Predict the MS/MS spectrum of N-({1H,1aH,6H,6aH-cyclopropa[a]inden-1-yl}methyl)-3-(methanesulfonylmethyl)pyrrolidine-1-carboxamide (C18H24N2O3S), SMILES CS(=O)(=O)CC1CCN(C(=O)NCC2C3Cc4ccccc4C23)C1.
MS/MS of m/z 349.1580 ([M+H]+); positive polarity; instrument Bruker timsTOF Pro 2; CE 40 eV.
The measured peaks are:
+++ [30-100%]: 84.081 [C5H10N+] / 110.061 [C6H8NO+] / 128.065 / 143.086 [C11H11+] / 164.074 [C6H14NO2S+] / 190.054 [C7H12NO3S+]
++ [5-30%]: 67.055 [C5H7+] / 81.001 [CH5O2S+] / 82.066 [C5H8N+] / 83.050 [C5H7O+] / 84.057 / 115.055 [C9H7+] / 127.055 [C10H7+] / 147.048 [C6H11O2S+] / 158.097 [C11H12N+]
+ [0-5%]: 133.033 [C5H9O2S+]
